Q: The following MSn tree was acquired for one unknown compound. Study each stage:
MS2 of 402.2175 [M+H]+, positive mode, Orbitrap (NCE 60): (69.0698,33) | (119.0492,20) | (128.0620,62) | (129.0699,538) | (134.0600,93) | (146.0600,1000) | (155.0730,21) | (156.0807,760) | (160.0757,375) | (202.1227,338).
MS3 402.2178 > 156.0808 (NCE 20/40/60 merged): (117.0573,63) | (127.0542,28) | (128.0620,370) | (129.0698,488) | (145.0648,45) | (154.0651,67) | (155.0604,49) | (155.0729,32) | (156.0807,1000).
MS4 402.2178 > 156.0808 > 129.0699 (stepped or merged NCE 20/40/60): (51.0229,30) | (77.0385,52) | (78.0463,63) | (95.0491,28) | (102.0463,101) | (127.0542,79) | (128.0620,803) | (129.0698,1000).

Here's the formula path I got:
C25H28N3O2+ -(C14H18N2O2)-> C11H10N+ -(CHN)-> C10H9+
FORMULA	C25H27N3O2
CLASS	Organic acids and derivatives > Carboxylic acids and derivatives > Amino acids, peptides, and analogues
SMILES	CC(C)CC(C(=O)N1CCc2[nH]c3ccccc3c2C1)N1Cc2ccccc2C1=O
